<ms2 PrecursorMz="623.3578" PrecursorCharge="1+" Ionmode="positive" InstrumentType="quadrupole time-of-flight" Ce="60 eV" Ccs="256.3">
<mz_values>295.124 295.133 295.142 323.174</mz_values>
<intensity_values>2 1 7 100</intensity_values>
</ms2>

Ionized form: [2M+Na]+
Which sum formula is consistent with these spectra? C18H24N2O2
Formula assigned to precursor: C36H48N4NaO4+
Which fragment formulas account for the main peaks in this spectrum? 295.142 C16H20N2NaO2+
Structure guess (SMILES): NC(=O)C1CCCC(NC(=O)c2ccc(C3CCC3)cc2)C1
